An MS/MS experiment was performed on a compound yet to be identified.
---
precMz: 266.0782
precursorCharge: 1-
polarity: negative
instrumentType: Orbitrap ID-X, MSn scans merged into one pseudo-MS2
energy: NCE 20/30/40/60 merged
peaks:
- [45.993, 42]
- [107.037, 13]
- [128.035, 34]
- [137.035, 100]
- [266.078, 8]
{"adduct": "[M-H]-", "formula": "C11H13N3O5", "smiles": "NC(CCC(=O)Nc1ccc([N+](=O)[O-])cc1)C(=O)O"}
